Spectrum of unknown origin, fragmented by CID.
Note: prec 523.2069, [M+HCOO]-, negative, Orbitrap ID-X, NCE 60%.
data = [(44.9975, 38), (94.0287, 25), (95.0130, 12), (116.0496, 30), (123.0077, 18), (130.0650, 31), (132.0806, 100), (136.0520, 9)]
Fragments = 132.0806 C9H10N-; 130.0650 C9H8N-; 116.0496 C8H6N-
Formula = C27H30N2O6
Rdbe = 14
Smiles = COc1ccc(CCNC(=O)COc2coc(CN3c4ccccc4CC3C)cc2=O)cc1OC
